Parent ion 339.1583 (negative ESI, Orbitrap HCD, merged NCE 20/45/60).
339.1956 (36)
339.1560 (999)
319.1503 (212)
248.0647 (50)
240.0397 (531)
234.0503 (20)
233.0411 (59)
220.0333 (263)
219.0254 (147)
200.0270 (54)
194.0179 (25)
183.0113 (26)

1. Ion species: [M-H]-
2. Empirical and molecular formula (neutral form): C19H23F3O2
3. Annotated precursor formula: C19H22F3O2-
4. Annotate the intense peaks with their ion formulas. 319.1503 C19H21F2O2-
5. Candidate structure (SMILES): CCCCCCCCC=C1C=C(C(F)(F)F)c2cc(O)c(O)cc21
6. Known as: (E/Z)-E64FC26
